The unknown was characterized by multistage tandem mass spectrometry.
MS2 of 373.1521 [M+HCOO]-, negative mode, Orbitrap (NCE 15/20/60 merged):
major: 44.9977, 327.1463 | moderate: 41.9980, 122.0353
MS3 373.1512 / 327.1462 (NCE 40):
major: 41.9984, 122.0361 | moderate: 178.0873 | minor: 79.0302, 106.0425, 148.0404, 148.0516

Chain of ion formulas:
C18H21N4O5-, minus CH2O2 gives C17H19N4O3-
1. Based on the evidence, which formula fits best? C17H20N4O3
2. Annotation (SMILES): CC(C)Oc1ccc(C(=O)NCCNC(=O)c2cnccn2)cc1
3. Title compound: N-{2-[(4-isopropoxybenzoyl)amino]ethyl}-2-pyrazinecarboxamide
